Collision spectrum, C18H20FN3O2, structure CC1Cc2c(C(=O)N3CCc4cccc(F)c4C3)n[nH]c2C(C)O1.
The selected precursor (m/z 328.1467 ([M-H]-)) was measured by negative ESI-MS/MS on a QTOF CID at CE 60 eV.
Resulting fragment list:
Ion m/z, relative abundance, assignment
75.024, 4, C6H3-
79.031, 13, 
101.040, 100, C8H5-
104.050, 7, C7H6N-
107.062, 73, C6H7N2-
121.049, 6, C8H6F-
132.057, 56, C7H6N3-
133.047, 16, C9H6F-
134.042, 8, C8H5FN-
144.044, 6, 
221.071, 11, 
CCS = 198.2
